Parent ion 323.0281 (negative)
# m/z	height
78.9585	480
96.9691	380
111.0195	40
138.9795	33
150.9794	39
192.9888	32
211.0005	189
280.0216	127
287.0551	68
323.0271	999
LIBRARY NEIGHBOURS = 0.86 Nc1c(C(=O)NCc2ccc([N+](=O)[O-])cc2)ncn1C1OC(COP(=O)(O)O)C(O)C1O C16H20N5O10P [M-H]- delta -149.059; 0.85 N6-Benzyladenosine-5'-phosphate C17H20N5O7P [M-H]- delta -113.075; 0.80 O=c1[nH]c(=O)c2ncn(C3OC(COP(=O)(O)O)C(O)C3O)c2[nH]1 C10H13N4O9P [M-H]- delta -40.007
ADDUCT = [M-H]-
CANDIDATE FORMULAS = C9H13N2O9P (-1.5 ppm), C21H9O2P (+4.2 ppm), C6H15Cl2FN6O2S (+4.8 ppm); 58 CHNOPSFCl formulas within 5 ppm
FORMULA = C9H13N2O9P
DIAGNOSTIC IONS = 96.9691 = dihydrogen phosphate, 78.9585 = metaphosphate
NP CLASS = Carbohydrates; Nucleosides; Pyrimidine nucleos(t)ides
GROUPS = alcohol; phosphate; pyrimidine
SMILES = O=c1ccn(C2OC(COP(=O)(O)O)C(O)C2O)c(=O)[nH]1
NAME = Uridine 5'-monophosphate
INSTRUMENT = Orbitrap ID-X
COLLISION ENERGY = NCE 20
